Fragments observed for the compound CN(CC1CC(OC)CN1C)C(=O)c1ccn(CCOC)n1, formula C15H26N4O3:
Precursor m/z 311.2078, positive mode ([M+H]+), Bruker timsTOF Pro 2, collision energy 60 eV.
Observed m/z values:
153.067 34 C7H9N2O2+
128.108 42 C7H14NO+
114.092 4 C6H12NO+
109.041 6 C5H5N2O+
100.076 8 C5H10NO+
98.060 8 C5H8NO+
96.082 100 C6H10N+
95.025 45 C4H3N2O+
94.066 49 C6H8N+
88.076 5 C4H10NO+
85.065 11 C5H9O+
84.081 12 C5H10N+
84.045 5 C4H6NO+
82.065 47 C5H8N+
81.058 48 C5H7N+
80.050 35 C5H6N+
79.055 12 C6H7+
77.039 6 C6H5+
68.050 12 C4H6N+
67.042 5 C4H5N+
CCS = 173.6
